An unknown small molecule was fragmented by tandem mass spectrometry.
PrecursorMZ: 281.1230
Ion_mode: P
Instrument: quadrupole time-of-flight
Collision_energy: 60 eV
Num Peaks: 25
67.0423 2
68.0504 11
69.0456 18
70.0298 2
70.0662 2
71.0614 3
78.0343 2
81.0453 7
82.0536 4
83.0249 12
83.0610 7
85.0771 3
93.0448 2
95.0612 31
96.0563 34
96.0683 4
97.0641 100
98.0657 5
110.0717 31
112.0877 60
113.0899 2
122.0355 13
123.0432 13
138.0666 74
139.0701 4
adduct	[M+H]+
formula	C10H15F3N4O2
groups	alcohol; urea; pyrazole; trifluoromethyl
smiles	Cc1cc(NC(=O)NCCC(O)C(F)(F)F)n(C)n1
